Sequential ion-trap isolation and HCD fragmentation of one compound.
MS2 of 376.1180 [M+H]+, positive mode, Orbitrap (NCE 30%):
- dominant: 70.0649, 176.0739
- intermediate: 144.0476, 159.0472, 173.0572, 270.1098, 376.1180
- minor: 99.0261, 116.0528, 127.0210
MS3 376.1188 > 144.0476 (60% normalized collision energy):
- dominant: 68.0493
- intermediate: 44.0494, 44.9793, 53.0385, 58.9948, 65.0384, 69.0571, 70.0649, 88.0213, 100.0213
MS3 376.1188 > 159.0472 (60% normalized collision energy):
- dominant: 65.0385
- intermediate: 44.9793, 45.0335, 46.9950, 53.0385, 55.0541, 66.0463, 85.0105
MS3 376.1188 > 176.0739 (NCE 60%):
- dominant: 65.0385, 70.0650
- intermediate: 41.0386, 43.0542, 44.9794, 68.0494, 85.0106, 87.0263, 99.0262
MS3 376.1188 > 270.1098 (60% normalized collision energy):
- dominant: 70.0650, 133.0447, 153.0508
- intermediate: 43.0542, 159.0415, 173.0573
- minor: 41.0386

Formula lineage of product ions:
C17H21F3NO3S+ -(C11H11F3O2)-> C6H10NOS+
C17H21F3NO3S+ -(C10H10F3NO)-> C7H11O2S+
C17H21F3NO3S+ -(C10H7F3O)-> C7H14NO2S+
C17H21F3NO3S+ -(C3H6O2S)-> C14H15F3NO+
Question: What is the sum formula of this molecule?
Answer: C17H20F3NO3S
Question: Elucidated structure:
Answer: c1cc(CCC(=O)N2CCC(SCC(=O)OC)C2)ccc1C(F)(F)F
